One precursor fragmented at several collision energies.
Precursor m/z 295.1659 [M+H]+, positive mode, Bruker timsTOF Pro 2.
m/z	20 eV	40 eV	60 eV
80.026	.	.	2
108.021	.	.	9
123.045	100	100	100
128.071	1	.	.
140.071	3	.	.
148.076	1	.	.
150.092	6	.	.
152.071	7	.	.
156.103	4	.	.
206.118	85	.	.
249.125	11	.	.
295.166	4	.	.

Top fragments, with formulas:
249.125 C13H17N2O3+, 206.118 C12H16NO2+, 123.045 C7H7O2+
Give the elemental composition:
C15H22N2O4
Canonical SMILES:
CCOC(=O)NC(CNC(=O)c1ccc(CC)o1)C1CC1
